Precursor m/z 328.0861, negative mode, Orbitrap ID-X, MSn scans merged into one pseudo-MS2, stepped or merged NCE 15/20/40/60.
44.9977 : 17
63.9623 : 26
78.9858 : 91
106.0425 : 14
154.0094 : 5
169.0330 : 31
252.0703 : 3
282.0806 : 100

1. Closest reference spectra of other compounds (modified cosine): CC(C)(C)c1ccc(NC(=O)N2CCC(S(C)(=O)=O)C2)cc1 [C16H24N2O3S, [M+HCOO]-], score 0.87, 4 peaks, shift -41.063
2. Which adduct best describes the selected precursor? [M+HCOO]-
3. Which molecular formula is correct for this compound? C13H17NO4S
4. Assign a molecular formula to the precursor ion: C14H18NO6S-
5. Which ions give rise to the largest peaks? 282.0806 C13H16NO4S-; 169.0330 C8H9O2S-; 154.0094 C7H6O2S-; 78.9858 CH3O2S-; 63.9623 O2S-
6. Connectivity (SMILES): Cc1ccc(C(=O)NC2CCOC2)cc1S(C)(=O)=O
